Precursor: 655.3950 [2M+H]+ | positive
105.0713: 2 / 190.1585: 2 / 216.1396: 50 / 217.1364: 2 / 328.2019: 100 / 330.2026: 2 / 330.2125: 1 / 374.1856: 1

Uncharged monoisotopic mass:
327.1947
What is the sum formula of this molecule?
C19H25N3O2
MS2 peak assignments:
328.2019 C19H26N3O2+, 216.1396 C14H18NO+
Which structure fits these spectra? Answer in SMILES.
Cc1noc(C)c1NC(=O)N1CCCC(C)(c2ccccc2)CC1
Instrument:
Bruker timsTOF Pro 2
Collision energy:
40 eV
Collision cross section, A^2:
252.7
